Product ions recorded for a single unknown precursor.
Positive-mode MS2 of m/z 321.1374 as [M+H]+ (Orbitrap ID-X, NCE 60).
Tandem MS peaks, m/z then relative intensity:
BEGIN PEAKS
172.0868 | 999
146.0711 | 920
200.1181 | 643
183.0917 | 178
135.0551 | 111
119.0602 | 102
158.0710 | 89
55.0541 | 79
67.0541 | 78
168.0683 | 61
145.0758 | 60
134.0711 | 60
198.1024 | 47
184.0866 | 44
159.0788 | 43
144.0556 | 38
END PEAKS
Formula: C15H20N4O2S
Groups: aniline nitrogen; nitrile; sulfonamide; pyridine; piperidine
Name: N-[1-(3-cyano-6-methylpyridin-2-yl)piperidin-3-yl]cyclopropanesulfonamide
Smiles: Cc1ccc(C#N)c(N2CCCC(NS(=O)(=O)C3CC3)C2)n1
